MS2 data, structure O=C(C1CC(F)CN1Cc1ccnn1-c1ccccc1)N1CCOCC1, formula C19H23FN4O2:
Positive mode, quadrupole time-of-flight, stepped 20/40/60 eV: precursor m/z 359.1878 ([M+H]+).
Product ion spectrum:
# over 30%
130.0664	157.0772	359.1884
# 5 to 30%
103.0554	117.0585	156.0693	244.1252
# up to 5%
128.0568	215.1199
Ion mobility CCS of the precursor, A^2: 178.4
